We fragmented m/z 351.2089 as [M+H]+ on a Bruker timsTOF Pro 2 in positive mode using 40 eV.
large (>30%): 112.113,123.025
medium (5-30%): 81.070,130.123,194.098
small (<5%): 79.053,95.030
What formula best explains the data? C19H27FN2O3
So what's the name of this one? 2-[(2-fluorophenyl)formamido]-N-[(1-hydroxycyclopentyl)methyl]-N,3-dimethylbutanamide
Proposed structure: Fc1ccccc1C(=O)NC(C(=O)N(C)CC1(O)CCCC1)C(C)C
